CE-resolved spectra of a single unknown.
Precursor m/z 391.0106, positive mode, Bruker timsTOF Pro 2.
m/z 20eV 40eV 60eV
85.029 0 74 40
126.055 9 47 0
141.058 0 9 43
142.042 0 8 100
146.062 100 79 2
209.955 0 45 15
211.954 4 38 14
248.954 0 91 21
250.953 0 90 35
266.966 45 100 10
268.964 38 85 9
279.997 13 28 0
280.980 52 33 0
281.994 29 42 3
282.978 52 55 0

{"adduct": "[M+H]+", "fragments": "280.980 C12H10BrO3+, 279.997 C12H11BrNO2+, 209.955 C8H5BrNO+, 126.055 C6H8NO2+, 85.029 C4H5O2+", "formula": "C14H13BrF2N2O4", "smiles": "COC(=O)C1=C(C)NC(=O)NC1c1cc(Br)ccc1OC(F)F"}
